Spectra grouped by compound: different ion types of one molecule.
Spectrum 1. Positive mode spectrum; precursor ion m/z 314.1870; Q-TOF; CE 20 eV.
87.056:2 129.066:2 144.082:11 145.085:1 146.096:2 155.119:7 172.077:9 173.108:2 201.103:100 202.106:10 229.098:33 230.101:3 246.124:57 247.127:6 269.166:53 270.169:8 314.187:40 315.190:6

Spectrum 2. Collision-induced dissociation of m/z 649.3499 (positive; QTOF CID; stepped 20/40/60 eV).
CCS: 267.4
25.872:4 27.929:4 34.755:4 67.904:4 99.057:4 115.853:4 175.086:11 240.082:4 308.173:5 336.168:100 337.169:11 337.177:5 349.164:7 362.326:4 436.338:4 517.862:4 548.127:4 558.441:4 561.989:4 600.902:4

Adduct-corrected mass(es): 313.1797 from 314.1870 as [M+H]+; 313.1803 from 649.3499 as [2M+Na]+.
Give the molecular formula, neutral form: C18H23N3O2
Annotate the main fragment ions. from the [M+H]+ precursor, 269.166 C17H21N2O+, 246.124 C13H16N3O2+, 229.098 C13H13N2O2+, 201.103 C12H13N2O+, 144.082 C10H10N+
Structure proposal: Cc1ccc(-c2cc(CN(CC(N)=O)C3CCCC3)on2)cc1
